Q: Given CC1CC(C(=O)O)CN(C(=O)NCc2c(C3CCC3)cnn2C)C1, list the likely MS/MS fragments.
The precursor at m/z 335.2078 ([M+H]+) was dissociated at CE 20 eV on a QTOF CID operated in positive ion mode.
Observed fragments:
<pre>
{137.108, 100} "C8H13N2+"
{335.208, 67} "C17H27N4O3+"
{170.082, 15} "C8H12NO3+"
{192.114, 10} "C10H14N3O+"
{199.108, 6} "C9H15N2O3+"
{149.108, 5} "C9H13N2+"
{142.087, 3} "C7H12NO2+"
{144.103, 3} "C7H14NO2+"
</pre>
CCS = 182.1
